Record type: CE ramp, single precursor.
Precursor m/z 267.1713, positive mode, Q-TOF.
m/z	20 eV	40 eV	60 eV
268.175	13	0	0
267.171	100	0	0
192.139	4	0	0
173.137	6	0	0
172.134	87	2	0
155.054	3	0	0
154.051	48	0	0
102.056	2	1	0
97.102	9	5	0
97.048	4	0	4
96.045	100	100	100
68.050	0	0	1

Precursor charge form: [M+H]+
What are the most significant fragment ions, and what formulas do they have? 172.134 C9H18NO2+, 154.051 C7H8NO3+, 96.045 C5H6NO+
Suggest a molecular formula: C14H22N2O3
Translate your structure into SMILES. Cc1cnc(COCC(=O)N2C(C)CCC2(C)C)o1
Proposed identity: 2-[(5-methyl-1,3-oxazol-2-yl)methoxy]-1-(2,2,5-trimethylpyrrolidin-1-yl)ethan-1-one
